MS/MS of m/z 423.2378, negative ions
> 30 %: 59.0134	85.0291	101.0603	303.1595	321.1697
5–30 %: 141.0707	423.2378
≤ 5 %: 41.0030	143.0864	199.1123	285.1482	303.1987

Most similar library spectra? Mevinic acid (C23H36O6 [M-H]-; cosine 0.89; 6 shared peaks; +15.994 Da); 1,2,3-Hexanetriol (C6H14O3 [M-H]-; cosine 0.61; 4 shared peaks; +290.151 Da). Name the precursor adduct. [M-H]-. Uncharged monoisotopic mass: 424.2461. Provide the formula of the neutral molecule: C23H36O7. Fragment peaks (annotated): 321.1697 C18H25O5-; 303.1595 C18H23O4-; 101.0603 C5H9O2-; 85.0291 C4H5O2-; 59.0134 C2H3O2-. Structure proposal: C(C(O)CCC1C(C)C=CC2=CC(O)CC(OC(=O)C(C)CC)C21)C(O)CC(=O)O. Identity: pravastatin. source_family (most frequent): Trichocomaceae. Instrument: Orbitrap ID-X. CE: NCE 20/30/60 merged.
